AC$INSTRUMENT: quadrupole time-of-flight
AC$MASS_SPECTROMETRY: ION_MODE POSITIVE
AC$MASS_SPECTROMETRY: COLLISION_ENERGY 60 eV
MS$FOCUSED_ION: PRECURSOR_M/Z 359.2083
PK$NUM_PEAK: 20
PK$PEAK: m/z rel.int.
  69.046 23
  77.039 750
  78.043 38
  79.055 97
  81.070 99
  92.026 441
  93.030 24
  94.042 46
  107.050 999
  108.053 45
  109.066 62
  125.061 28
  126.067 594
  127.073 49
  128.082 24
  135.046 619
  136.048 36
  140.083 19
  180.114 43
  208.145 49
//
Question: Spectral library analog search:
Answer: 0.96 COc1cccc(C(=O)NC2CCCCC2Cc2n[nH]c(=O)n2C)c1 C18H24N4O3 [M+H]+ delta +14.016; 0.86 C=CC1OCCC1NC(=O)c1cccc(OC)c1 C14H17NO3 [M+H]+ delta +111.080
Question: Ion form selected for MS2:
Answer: [M+H]+
Question: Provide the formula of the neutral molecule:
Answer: C19H26N4O3
Question: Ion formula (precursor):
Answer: C19H27N4O3+
Question: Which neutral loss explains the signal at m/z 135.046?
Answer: C11H20N4O
Question: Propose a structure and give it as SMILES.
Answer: c1ccc(C(=O)NC2CCCCC2Cc2nn(C)c(=O)n2C)cc1OC
